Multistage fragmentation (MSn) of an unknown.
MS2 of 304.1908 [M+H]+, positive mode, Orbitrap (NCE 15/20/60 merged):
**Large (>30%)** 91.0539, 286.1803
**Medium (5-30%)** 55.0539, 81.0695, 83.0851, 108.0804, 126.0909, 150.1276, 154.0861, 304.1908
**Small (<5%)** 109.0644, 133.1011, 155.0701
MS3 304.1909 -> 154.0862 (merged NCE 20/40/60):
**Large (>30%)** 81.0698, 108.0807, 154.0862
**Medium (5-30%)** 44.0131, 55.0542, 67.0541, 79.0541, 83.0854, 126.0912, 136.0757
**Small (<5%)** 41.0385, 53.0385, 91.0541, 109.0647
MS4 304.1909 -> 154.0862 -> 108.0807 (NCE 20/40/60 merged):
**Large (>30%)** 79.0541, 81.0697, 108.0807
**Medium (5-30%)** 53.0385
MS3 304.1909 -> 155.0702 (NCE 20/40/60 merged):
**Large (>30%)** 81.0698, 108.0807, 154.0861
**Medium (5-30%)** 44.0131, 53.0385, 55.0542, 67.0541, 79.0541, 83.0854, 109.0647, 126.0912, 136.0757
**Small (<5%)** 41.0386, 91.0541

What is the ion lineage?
C18H26NO3+ -(C10H14O)-> C8H12NO2+ -(CH2O2)-> C7H10N+
C18H26NO3+ -(C10H15N)-> C8H11O3+
Identify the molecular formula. C18H25NO3. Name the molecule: 2-[(4-phenylbutan-2-yl)carbamoyl]cyclohexanecarboxylic acid. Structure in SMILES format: CC(CCc1ccccc1)NC(=O)C1CCCCC1C(=O)O.
